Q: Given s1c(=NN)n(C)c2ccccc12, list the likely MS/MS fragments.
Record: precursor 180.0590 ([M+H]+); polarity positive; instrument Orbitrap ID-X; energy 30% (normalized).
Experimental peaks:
strong (>30%): 164.0405 [C8H8N2S+]
medium (5-30%): 122.0186 136.0217 180.0593 [C8H10N3S+]
weak (<5%): 105.0330 163.0327 [C8H7N2S+]
